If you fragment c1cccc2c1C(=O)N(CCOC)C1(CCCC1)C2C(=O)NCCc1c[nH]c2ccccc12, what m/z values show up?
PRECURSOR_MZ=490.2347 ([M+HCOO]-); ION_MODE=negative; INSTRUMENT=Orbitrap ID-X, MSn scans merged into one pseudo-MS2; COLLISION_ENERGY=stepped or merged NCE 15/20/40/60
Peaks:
{41.9982, 294}, {44.9976, 112}, {157.1015, 23}, {160.0396, 313}, {183.0806, 494}, {185.0706, 107}, {196.1121, 91}, {226.1226, 140}, {258.1486, 999}, {303.1122, 189}, {444.2272, 504}
